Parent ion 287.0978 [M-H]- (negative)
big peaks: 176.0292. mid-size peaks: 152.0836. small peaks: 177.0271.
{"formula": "C14H16N4OS", "rdbe": "9", "smiles": "c1(-c2ccccc2)nsc(NC(=O)NC(C)C2CC2)n1", "instrument": "Bruker timsTOF Pro 2", "collision_energy": "40 eV", "ccs": "173.8"}
